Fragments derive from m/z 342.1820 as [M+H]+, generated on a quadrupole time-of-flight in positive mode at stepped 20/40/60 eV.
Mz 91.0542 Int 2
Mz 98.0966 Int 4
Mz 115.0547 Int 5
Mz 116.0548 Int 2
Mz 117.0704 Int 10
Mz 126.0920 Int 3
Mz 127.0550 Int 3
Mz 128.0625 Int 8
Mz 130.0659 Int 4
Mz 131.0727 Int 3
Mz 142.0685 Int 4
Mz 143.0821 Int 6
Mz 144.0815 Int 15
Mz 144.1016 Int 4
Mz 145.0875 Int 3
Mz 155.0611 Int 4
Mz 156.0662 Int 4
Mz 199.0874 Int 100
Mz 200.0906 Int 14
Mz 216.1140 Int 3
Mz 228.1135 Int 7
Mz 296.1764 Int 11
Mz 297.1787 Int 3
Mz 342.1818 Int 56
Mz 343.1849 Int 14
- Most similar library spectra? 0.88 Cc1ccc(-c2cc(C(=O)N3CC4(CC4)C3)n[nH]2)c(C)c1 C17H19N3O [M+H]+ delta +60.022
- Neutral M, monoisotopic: 341.1739
- Molecular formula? C19H23N3O3
- Which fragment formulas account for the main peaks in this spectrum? 296.1764 C18H22N3O+, 228.1135 C13H14N3O+, 199.0874 C12H11N2O+, 156.0662 C7H10NO3+, 155.0611 C10H7N2+, 144.1016 C7H14NO2+, 126.0920 C7H12NO+, 98.0966 C6H12N+
- Which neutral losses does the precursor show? CH2O2 (formic acid (or H2O + CO)) to 296.1764
- Which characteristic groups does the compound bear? carboxylic acid, amide, benzene ring, piperidine, pyrazole
- Structural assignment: Cc1ccc(-c2cc(C(=O)N3CCC(C)(C(=O)O)CC3)n[nH]2)c(C)c1
- Name: 1-[5-(2,4-dimethylphenyl)-1H-pyrazole-3-carbonyl]-4-methylpiperidine-4-carboxylic acid
